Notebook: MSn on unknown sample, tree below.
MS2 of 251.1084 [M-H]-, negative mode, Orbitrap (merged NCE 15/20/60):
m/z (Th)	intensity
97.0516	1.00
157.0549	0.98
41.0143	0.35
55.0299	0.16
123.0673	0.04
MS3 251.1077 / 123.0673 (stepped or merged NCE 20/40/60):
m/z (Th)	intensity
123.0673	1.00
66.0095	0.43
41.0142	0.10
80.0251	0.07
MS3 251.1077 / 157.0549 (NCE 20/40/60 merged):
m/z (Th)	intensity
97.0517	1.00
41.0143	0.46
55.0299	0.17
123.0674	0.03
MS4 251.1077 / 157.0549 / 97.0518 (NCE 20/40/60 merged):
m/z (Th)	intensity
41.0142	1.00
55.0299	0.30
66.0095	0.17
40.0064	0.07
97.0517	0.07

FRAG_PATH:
C10H15N6S-, minus C5H8N2S gives C5H7N4-
C10H15N6S-, minus C5H6N2 gives C5H9N4S-, minus C2H4S gives C3H5N4-
{"formula": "C10H16N6S", "class": "Imidazoles", "smiles": "CN=C(NC#N)NCCSCc1nc[nH]c1C", "name": "cimetidine"}
